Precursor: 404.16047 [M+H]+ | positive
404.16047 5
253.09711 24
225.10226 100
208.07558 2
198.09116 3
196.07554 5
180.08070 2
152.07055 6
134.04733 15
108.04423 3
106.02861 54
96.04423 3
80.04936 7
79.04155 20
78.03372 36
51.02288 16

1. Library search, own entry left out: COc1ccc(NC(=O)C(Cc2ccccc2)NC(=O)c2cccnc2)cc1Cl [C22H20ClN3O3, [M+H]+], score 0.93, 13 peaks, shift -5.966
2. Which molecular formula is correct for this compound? C23H21N3O4
3. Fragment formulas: 253.09711 C15H13N2O2+, 225.10226 C14H13N2O+, 106.02861 C6H4NO+, 79.04155 C5H5N+, 78.03372 C5H4N+
4. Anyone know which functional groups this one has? amide, benzene ring, pyridine
5. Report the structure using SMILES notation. O=C(NC(Cc1ccccc1)C(=O)Nc1ccc2c(c1)OCCO2)c1cccnc1
6. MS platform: Orbitrap ID-X, MSn scans merged into one pseudo-MS2
7. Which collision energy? stepped or merged NCE 20/30/40/60
